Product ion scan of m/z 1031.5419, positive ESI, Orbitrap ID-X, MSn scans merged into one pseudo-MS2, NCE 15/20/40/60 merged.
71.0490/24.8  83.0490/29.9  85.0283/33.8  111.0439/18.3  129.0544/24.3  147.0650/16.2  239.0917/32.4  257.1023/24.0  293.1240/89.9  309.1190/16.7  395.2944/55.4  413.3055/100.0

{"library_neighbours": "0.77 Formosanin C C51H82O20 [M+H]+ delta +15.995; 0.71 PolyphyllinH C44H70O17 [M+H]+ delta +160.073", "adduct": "[M+H-H2O]+", "formula": "C51H84O22", "fragments": "293.1240 C12H21O8+, 85.0283 C4H5O2+, 83.0490 C5H7O+", "rdbe": "10", "class": "Lipids and lipid-like molecules / Steroids and steroid derivatives", "np_class": "Terpenoids > Steroids > Furostane steroids", "smiles": "COC1(CCC(C)COC2OC(CO)C(O)C(O)C2O)OC2CC3C4CC=C5CC(OC6OC(CO)C(OC7OC(CO)C(O)C7O)C(OC7OC(C)C(O)C(O)C7O)C6O)CCC5(C)C4CCC3(C)C2C1C", "reported_from": "Paris polyphylla"}
